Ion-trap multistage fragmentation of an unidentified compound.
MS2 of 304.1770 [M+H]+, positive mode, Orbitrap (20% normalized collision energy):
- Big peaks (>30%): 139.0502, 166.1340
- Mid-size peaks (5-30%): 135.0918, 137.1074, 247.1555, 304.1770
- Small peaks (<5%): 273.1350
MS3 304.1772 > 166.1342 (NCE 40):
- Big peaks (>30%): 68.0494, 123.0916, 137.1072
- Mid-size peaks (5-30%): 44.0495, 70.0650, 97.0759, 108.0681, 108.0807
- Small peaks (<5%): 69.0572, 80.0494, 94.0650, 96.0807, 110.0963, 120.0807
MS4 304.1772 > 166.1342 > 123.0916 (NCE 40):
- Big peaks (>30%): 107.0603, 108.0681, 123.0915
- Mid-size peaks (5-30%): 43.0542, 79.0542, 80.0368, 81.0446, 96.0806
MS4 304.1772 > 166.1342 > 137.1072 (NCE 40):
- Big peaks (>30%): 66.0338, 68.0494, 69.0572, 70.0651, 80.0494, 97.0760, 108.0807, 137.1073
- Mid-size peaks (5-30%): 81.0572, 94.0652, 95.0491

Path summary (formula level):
C15H22N5O2+ -(C6H6N2O2)-> C9H16N3+ -(C2H5N)-> C7H11N2+
C15H22N5O2+ -(C6H6N2O2)-> C9H16N3+ -(CH3N)-> C8H13N2+
1. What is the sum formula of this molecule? C15H21N5O2
2. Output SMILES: Cc1nc(NC(=O)N(C)Cc2cnc(C(C)C)nc2)oc1C
